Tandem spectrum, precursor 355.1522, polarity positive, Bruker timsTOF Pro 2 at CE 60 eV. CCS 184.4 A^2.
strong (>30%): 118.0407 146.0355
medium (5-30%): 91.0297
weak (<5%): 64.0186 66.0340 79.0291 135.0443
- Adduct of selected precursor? [M+H]+
- Assign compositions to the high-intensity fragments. 146.0355 C7H4N3O+, 118.0407 C6H4N3+, 91.0297 C5H3N2+
- Loss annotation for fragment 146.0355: C10H15N3O2
- Formula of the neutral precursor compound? C17H18N6O3
- Total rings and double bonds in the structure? 12
- What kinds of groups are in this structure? amide; morpholine; pyrazole; pyrimidine
- Inferred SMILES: n12cccnc1c(C(=O)N1CC(C)OC(c3nc(C4CC4)no3)C1)cn2
